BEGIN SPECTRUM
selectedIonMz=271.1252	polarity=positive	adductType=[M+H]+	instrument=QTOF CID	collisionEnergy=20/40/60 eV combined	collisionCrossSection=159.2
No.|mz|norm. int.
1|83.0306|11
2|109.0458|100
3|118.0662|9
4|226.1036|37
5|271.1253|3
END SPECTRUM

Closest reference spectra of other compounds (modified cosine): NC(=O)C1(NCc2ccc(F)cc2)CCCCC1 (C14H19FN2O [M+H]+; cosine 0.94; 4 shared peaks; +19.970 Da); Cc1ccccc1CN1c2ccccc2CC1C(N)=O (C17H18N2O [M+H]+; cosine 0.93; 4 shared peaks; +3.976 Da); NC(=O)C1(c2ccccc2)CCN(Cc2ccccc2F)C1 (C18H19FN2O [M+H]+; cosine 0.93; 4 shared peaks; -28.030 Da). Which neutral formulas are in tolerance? C8H17ClF2N6 (+2.9 ppm), C16H15FN2O (+4.0 ppm), C10H17F3N2O3 (-4.5 ppm), C11H15F5N2 (+8.8 ppm); 22 CHNOPSFCl formulas within 10 ppm. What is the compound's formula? C16H15FN2O. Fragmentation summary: 226.1036 C15H13FN+; 109.0458 C7H6F+. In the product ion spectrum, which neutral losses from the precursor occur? CH3NO (formamide (or NH3 + CO)) to 226.1036. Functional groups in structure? amide, aniline nitrogen, benzene ring, aryl fluoride. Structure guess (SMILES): N1(Cc2ccc(F)cc2)c2ccccc2CC1C(N)=O.
